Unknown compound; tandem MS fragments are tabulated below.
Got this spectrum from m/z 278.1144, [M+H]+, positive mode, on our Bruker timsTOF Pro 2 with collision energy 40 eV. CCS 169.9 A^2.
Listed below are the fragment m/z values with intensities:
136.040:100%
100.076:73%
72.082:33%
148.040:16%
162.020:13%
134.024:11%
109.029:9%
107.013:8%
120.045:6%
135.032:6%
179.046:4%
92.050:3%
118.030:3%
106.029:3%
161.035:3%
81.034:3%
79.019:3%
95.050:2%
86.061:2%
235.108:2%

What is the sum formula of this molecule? C13H15N3O4. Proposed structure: CCCNC(=O)COc1ccc2oc(C(N)=O)nc2c1. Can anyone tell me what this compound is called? 5-[(propylcarbamoyl)methoxy]-1,3-benzoxazole-2-carboxamide.
